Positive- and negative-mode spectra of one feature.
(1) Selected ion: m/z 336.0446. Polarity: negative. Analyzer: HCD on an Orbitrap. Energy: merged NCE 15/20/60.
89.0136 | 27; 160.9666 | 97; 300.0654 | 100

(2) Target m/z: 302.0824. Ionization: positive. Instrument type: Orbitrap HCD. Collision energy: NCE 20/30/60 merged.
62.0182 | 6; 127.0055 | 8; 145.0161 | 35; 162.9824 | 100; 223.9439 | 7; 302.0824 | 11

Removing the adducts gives 301.0752 from 336.0446 as [M+Cl]-, 301.0751 from 302.0824 as [M+H]+.
{"formula": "C13H17Cl2N3O", "smiles": "O=C(Nc1cc(Cl)nc(Cl)c1)NC1CCCCCC1"}
